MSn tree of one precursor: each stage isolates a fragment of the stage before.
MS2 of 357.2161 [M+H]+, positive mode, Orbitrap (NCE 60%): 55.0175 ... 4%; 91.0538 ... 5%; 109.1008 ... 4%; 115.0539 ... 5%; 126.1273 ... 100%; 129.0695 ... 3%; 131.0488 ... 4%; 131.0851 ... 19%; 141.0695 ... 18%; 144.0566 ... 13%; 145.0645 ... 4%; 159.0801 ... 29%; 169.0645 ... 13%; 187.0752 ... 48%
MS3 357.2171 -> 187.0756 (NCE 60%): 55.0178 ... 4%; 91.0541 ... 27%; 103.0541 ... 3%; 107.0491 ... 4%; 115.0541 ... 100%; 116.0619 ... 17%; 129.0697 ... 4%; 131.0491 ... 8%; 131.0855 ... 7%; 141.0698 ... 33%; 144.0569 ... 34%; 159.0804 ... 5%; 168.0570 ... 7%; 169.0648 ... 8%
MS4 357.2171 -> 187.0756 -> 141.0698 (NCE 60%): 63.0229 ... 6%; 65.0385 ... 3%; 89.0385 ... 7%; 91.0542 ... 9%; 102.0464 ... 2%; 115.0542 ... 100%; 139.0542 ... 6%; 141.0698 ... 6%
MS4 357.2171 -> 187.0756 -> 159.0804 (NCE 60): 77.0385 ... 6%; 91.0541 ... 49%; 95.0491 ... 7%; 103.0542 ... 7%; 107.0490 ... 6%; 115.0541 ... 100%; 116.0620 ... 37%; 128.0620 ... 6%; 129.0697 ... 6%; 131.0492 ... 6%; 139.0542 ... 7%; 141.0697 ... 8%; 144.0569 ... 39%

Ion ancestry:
C21H29N2O3+ -(C9H18N2O)-> C12H11O2+ -(CH2O2)-> C11H9+
C21H29N2O3+ -(C9H18N2O)-> C12H11O2+ -(CO)-> C11H11O+
- what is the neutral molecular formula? C21H28N2O3
- Structure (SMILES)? c12ccccc1OCCC21CC1C(=O)NC1(C(N)=O)CCC(C)(C)CC1
